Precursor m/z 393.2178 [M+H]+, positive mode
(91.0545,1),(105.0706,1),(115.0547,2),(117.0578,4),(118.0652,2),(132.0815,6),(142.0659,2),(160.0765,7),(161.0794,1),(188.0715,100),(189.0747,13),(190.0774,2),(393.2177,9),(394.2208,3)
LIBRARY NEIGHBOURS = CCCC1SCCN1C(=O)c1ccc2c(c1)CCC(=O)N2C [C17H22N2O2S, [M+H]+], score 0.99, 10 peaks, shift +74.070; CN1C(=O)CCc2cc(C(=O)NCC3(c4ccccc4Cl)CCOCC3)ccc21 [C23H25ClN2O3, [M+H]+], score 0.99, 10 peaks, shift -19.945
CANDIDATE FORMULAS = C18H33ClF4O2 (0.0 ppm), C24H28N2O3 (+1.4 ppm), C14H26F6N6 (-4.6 ppm); 64 CHNOPSFCl formulas within 10 ppm
FORMULA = C24H28N2O3
PRECURSOR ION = C24H29N2O3+
FRAGMENTS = 188.0715 C11H10NO2+; 160.0765 C10H10NO+; 132.0815 C9H10N+
NAME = 1-methyl-N-{[4-(2-methylphenyl)oxan-4-yl]methyl}-2-oxo-1,2,3,4-tetrahydroquinoline-6-carboxamide
SMILES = Cc1ccccc1C1(CNC(=O)c2ccc3c(c2)CCC(=O)N3C)CCOCC1
INSTRUMENT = Bruker timsTOF Pro 2
COLLISION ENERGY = 20/40/60 eV combined
CCS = 201.3
